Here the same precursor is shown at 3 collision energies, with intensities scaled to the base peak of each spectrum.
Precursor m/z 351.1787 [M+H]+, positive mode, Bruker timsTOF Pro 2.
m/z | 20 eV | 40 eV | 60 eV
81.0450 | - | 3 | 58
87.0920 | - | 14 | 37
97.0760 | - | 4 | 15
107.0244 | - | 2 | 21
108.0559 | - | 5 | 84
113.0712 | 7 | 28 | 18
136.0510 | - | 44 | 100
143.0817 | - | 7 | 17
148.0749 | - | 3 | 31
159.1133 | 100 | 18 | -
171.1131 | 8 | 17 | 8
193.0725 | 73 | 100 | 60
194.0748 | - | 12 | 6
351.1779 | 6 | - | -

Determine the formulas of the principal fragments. 193.0725 C8H9N4O2+; 171.1131 C8H15N2O2+; 159.1133 C7H15N2O2+; 143.0817 C6H11N2O2+; 113.0712 C5H9N2O+; 107.0244 C5H3N2O+; 97.0760 C5H9N2+; 87.0920 C4H11N2+. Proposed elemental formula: C15H22N6O4. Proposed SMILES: [nH]1c(CN2CCN(C(=O)OCC)CC2)nc2c1c(=O)n(C)c(=O)n2C.
